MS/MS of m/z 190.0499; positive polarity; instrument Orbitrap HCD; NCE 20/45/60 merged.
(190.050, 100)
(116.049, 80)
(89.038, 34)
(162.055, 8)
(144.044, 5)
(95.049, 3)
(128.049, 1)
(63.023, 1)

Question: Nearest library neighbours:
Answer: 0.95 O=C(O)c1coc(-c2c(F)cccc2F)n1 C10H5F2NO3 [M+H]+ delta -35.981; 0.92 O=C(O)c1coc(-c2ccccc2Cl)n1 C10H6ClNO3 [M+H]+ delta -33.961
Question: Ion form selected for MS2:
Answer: [M+H]+
Question: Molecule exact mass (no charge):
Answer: 189.0426
Question: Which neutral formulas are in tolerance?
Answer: C10H7NO3 (+0.2 ppm), C5H8ClN5O (+4.7 ppm), C5H10F3NOS (-4.7 ppm); 4 CHNOPSFCl formulas within 5 ppm
Question: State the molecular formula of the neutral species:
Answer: C10H7NO3
Question: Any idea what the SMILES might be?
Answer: O=C(O)c1coc(-c2ccccc2)n1
